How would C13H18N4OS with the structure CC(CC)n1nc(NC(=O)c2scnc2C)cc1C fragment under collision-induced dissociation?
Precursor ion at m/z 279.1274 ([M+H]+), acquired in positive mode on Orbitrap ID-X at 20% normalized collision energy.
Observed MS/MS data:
mz <- c(279.1278, 223.0651, 100.0215, 205.0545, 261.1172, 180.1134, 124.0506, 126.0014)
intensity <- c(100, 79, 15, 11, 9, 5, 4, 3)
